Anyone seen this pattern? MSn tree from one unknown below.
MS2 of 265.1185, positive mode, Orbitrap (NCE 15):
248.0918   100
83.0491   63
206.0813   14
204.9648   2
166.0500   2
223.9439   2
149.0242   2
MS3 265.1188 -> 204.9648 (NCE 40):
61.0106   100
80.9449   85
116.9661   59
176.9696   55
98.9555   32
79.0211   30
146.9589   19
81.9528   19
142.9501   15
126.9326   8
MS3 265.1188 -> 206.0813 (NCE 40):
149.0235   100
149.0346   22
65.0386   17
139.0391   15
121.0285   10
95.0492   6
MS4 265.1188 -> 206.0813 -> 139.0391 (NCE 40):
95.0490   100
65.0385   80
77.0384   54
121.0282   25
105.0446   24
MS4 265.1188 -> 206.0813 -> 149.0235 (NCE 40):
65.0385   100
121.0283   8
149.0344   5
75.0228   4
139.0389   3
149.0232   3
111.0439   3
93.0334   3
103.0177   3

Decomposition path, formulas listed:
C13H17N2O4+ -(C2H5NO)-> C11H12NO3+ -(C3H7N)-> C8H5O3+
1. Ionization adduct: [M+H]+
2. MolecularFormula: C13H16N2O4
3. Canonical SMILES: CC(C)(CC(N)=O)NC(=O)c1ccc(C(=O)O)cc1
